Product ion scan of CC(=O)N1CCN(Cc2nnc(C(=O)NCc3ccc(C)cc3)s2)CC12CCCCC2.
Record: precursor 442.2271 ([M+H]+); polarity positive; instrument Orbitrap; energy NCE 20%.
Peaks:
weak (≤ 5 %) | 196.1570 / 105.0698 / 400.2166 / 234.0697
medium (5–30 %) | 442.2269 / 331.1224 / 124.1120 / 268.1479 / 357.1743 / 348.1487
strong (> 30 %) | 209.1649 / 86.0599 / 167.1543 / 115.0865
